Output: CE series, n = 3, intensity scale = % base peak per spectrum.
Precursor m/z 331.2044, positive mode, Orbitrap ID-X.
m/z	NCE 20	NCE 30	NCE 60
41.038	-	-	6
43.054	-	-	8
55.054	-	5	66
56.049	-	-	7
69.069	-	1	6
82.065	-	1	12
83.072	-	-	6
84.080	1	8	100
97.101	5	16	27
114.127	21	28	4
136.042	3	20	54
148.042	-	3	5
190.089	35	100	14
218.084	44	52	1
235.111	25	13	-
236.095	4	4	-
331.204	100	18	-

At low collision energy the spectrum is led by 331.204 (C16H31N2O3S+); at high energy, 84.080 (C5H10N+) takes over.
- What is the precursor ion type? [M+H]+
- Which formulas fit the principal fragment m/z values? 235.111 C9H19N2O3S+; 218.084 C9H16NO3S+; 190.089 C8H16NO2S+; 136.042 C4H10NO2S+; 114.127 C7H16N+; 97.101 C7H13+; 84.080 C5H10N+; 82.065 C5H8N+
- Elemental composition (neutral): C16H30N2O3S
- 2D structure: C1CCCC(C)C1NC(=O)C1CCN(S(=O)(=O)CCC)CC1
